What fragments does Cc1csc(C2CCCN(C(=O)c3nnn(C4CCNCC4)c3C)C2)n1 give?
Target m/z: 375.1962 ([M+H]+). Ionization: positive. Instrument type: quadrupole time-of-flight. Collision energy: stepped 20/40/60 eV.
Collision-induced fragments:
375.196   100
292.123   13
347.191   9
84.082   9
264.117   8
126.038   6
82.066   4
181.080   4
